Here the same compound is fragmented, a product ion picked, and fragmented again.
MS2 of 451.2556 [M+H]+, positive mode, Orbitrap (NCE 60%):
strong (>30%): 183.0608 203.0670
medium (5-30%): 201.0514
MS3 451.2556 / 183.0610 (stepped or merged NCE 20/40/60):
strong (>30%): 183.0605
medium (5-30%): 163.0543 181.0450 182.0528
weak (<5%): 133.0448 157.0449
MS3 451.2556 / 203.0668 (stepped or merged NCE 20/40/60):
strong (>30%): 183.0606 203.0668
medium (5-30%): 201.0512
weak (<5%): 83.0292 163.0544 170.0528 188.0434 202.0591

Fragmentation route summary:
C28H33F2N2O+, minus C15H25FN2O gives C13H8F+
C28H33F2N2O+, minus C15H24N2O gives C13H9F2+
Formula: C28H32F2N2O
Class: Benzene and substituted derivatives / Diphenylmethanes
Smiles: Fc1ccc(C(OCCN2CCN(CCCc3ccccc3)CC2)c2ccc(F)cc2)cc1
Name: Vanoxerine
